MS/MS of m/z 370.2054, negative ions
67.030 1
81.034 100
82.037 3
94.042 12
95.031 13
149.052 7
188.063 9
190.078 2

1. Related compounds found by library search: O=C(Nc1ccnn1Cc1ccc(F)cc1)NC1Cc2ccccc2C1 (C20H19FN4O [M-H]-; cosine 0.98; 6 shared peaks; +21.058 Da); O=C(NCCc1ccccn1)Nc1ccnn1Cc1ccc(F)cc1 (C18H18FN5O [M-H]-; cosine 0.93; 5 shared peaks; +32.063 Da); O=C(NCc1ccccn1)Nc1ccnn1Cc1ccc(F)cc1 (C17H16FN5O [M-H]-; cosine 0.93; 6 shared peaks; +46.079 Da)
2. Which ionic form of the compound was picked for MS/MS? [M-H]-
3. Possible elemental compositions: C14H34ClN5O2S (+1.4 ppm), C20H26FN5O (+1.4 ppm), C20H29N5S (-4.6 ppm), C15H29N7O2S (+6.3 ppm), C19H34ClN3S (-9.5 ppm); 41 CHNOPSFCl formulas within 10 ppm
4. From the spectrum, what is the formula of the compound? C20H26FN5O
5. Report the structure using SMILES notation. C=C(C)CN1CCC(NC(=O)Nc2ccnn2Cc2ccc(F)cc2)CC1
6. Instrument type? Bruker timsTOF Pro 2
7. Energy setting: 60 eV
8. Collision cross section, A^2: 199.9
